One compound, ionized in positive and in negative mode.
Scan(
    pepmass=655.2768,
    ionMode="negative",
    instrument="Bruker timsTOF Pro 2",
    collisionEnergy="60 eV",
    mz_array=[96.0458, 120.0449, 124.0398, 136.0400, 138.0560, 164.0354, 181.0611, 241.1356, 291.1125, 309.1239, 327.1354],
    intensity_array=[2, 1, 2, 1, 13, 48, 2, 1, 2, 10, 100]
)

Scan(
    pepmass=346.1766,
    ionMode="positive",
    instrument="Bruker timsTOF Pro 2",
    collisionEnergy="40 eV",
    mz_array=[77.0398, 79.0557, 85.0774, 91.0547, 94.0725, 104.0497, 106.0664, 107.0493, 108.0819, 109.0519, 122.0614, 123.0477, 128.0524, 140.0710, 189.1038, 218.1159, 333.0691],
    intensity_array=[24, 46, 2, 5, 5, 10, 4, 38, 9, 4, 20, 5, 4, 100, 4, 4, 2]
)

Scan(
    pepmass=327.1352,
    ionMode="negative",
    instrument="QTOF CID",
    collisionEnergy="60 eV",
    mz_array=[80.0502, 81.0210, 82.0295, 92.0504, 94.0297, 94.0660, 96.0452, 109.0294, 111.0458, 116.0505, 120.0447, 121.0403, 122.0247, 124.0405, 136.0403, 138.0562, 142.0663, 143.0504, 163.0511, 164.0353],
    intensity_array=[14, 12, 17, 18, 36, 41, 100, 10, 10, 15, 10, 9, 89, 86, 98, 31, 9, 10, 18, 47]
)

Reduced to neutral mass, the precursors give 328.1420 from 655.2768 as [2M-H]-, 328.1428 from 346.1766 as [M+NH4]+, 328.1425 from 327.1352 as [M-H]-.
Neutral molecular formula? C18H20N2O4. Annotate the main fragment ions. from the [M+NH4]+ precursor, 140.0710 C7H10NO2+; 122.0614 C7H8NO+; 107.0493 C7H7O+; 79.0557 C6H7+; 77.0398 C6H5+. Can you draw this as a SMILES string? Cc1cc(O)cc(=O)n1CC(=O)NC1c2ccccc2CCC1O.
